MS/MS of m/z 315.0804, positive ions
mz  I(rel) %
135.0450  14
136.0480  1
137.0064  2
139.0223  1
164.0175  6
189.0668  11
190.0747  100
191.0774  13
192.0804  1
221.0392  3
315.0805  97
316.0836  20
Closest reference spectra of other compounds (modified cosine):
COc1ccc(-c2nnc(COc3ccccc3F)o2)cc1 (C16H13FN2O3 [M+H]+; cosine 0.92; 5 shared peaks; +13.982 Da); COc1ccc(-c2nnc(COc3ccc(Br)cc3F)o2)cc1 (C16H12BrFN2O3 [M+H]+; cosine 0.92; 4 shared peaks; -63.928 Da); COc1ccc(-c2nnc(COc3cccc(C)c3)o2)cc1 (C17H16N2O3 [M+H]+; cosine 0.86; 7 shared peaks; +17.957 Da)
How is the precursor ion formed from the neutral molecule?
[M+H]+
What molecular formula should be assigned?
C16H14N2O3S
Molecular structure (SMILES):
COc1ccccc1-c1nnc(CSc2ccccc2O)o1
Can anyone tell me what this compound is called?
2-({[5-(2-methoxyphenyl)-1,3,4-oxadiazol-2-yl]methyl}sulfanyl)phenol
Instrument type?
Bruker timsTOF Pro 2
Collision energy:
20 eV
CCS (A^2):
165.9
